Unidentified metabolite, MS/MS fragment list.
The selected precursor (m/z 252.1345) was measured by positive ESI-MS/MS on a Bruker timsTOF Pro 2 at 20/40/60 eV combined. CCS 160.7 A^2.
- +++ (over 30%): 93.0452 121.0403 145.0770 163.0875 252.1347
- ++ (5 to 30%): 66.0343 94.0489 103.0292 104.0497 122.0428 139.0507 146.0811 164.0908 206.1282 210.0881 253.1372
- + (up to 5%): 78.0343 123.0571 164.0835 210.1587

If [M+H]+ is correct, the neutral compound is 252.1345 - 1.0073 = 251.1272 Da.
Formula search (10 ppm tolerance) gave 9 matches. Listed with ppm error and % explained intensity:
C12H17N3O3 +0.9 ppm, 89%
C10H19F2N3S +1.8 ppm, 7%
C9H18FN3O4 -3.6 ppm, 5%
C7H18ClN7O +4.3 ppm, 29%
C10H14FN7 -9.0 ppm, 38%
Alternative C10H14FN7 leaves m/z 163.0875 unexplained; C12H17N3O3 annotates it as C9H11N2O+.
Formula C12H17N3O3 matches the most product ion signal (+0.9 ppm, 6 rings plus double bonds).
Formulas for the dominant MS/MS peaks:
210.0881 C9H12N3O3+, loss of propene (C3H6)
163.0875 C9H11N2O+, loss of C3H7NO2
145.0770 C9H9N2+, loss of C3H9NO3
121.0403 C6H5N2O+, loss of C6H13NO2
104.0497 C7H6N+, loss of C5H12N2O3
103.0292 C6H3N2+, loss of C6H15NO3
93.0452 C5H5N2+, loss of C7H13NO3
Annotation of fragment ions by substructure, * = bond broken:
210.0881 *Nc1ncccc1C(=O)NC(C)C(=O)O
163.0875 *C(=O)c1cccnc1NC(C)C
93.0452 *Nc1ncccc1*
The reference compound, CC(C)Nc1ncccc1C(=O)NC(C)C(=O)O, has the formula C12H17N3O3.
